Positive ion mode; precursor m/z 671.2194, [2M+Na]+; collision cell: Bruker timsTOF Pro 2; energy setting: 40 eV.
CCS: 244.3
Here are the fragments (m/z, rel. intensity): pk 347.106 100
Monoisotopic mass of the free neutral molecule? 324.1153. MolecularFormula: C15H18ClFN4O. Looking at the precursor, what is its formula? C30H36Cl2F2N8NaO2+.
